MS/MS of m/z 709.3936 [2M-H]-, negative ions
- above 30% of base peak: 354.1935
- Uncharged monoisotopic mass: 355.2008
- Top-ranked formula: C19H25N5O2
- Instrument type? Bruker timsTOF Pro 2
- Collision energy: 20 eV
- CCS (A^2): 261.1
